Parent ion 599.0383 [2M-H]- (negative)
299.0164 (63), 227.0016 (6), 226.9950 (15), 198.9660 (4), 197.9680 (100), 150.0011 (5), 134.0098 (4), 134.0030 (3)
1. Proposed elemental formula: C11H12N2O4S2
2. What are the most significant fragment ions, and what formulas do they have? 299.0164 C11H11N2O4S2-; 226.9950 C8H7N2O2S2-; 197.9680 C7H4NO2S2-
3. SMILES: CC(C(=O)O)N(C)S(=O)(=O)c1cnc2ccsc2c1
4. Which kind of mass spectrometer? Bruker timsTOF Pro 2
5. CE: 40 eV
6. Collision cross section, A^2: 217.6
